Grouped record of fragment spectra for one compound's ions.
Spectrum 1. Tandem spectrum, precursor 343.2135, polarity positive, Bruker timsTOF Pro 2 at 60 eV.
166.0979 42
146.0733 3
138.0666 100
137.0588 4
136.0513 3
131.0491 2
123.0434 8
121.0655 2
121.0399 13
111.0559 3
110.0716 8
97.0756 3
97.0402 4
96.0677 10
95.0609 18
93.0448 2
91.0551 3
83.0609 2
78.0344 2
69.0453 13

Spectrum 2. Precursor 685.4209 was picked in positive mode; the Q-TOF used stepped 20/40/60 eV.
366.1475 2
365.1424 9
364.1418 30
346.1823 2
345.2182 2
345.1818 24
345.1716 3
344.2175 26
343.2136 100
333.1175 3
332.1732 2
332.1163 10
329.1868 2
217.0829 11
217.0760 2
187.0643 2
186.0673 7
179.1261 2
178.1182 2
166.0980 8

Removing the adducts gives 342.2062 from 343.2135 as [M+H]+, 342.2068 from 685.4209 as [2M+H]+.
FORMULA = C19H26N4O2
FRAGMENTS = from the [M+H]+ precursor, 166.0979 C8H12N3O+; 138.0666 C6H8N3O+; 121.0399 C6H5N2O+; 95.0609 C5H7N2+; 69.0453 C3H5N2+
SMILES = C1CC(c2ccc(OC)cc2)CN1C(=O)Nc1c(C)nn(CC)c1C
